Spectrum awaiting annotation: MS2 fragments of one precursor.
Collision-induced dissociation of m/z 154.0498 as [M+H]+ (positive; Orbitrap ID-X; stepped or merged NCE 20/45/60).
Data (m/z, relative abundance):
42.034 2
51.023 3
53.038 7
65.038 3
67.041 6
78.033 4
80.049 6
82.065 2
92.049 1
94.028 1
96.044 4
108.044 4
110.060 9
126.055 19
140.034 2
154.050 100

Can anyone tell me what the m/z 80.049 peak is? C5H6N+. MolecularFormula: C7H7NO3. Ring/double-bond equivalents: 5. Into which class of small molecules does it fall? Pyridinecarboxylic acids and derivatives. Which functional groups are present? carboxylic acid, pyridine. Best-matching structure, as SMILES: Cn1cc(C(=O)O)ccc1=O.
